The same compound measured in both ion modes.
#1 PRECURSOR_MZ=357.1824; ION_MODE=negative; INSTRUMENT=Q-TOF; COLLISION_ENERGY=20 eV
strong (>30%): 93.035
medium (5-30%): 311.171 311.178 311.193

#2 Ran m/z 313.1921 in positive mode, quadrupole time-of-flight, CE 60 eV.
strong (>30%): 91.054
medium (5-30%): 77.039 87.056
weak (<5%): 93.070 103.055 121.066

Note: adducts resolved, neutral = 312.1842 from 357.1824 as [M+HCOO]-; 312.1848 from 313.1921 as [M+H]+.
{"formula": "C19H24N2O2", "fragments": "from the [M+H]+ precursor, 91.054 C7H7+, 87.056 C3H7N2O+, 77.039 C6H5+", "smiles": "CC(CCc1ccccc1)NC(=O)NCCOc1ccccc1"}
